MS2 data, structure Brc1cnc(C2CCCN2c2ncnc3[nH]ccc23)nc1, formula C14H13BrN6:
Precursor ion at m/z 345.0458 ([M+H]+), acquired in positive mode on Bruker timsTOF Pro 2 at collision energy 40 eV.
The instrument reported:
187.0981,1.000 [C10H11N4+]  345.0461,0.769 [C14H14BrN6+]  147.0668,0.590 [C7H7N4+]  210.9870,0.532 [C8H8BrN2+]  118.0407,0.128 [C6H4N3+]  135.0670,0.120 [C6H7N4+]  173.0826,0.117 [C9H9N4+]  195.9635,0.105 [C7H5BrN2+]  132.0685,0.089 [C8H8N2+]  275.9881,0.080  265.1201,0.074 [C14H13N6+]  158.9551,0.054 [C4H4BrN2+]
